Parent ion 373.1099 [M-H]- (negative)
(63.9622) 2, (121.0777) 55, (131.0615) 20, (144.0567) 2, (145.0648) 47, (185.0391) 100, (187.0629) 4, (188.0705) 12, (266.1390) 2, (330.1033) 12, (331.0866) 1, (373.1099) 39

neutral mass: 374.1161
candidate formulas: C16H16ClFN8 (+0.3 ppm), C16H18N6O3S (+2.9 ppm), C19H20FN2O3P (-6.4 ppm), C15H25F3O3S2 (-6.8 ppm), C12H20F2N2O9 (+9.3 ppm); 126 CHNOPSFCl formulas within 10 ppm
formula: C16H18N6O3S
fragments: 187.0629 C9H7N4O-; 185.0391 C7H9N2O2S-; 121.0777 C7H9N2-
groups: aniline nitrogen, sulfonamide, benzene ring, imidazole
smiles: N(c1cccc(-n2cn[nH]c2=O)c1C)S(=O)(=O)c1cn2c(n1)CCCC2
instrument: Bruker timsTOF Pro 2
collision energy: 40 eV
ccs: 191.9
